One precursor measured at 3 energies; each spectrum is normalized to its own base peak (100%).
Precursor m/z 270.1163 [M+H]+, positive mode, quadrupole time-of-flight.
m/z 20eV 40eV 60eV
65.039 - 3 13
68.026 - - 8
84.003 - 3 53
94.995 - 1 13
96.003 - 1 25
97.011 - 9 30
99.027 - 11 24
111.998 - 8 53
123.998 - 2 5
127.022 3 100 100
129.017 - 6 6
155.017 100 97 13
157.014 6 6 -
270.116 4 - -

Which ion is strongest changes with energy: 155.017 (C7H7O2S+) at the low end, 127.022 (C6H7OS+) at the high end.
{"fragments": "155.017 C7H7O2S+, 127.022 C6H7OS+, 111.998 C5H4OS+, 99.027 C5H7S+, 97.011 C5H5S+, 96.003 C5H4S+, 94.995 C5H3S+, 84.003 C4H4S+", "formula": "C13H19NO3S", "smiles": "COC(=O)c1ccc(CNC2CCCCC2O)s1"}
